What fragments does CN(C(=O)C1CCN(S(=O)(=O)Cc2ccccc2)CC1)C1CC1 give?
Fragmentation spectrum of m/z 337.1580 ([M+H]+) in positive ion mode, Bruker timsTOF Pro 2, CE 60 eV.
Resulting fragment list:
112.023|16
106.066|3
91.055|100
82.065|7
80.049|2
79.042|2
78.034|3
65.039|4
